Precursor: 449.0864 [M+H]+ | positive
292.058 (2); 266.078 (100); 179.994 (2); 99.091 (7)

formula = C20H21ClN4O2S2
groups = methoxy; tertiary amine; urea; benzene ring; piperazine; thiophene; thiazole
smiles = COc1ccc(Cl)cc1NC(=O)N1CCN(Cc2nc(-c3cccs3)cs2)CC1
instrument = Orbitrap ID-X
collision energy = NCE 20
